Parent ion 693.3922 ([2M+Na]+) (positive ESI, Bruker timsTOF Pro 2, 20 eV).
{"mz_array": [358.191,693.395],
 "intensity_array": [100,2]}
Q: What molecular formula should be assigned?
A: C18H26FN3O2
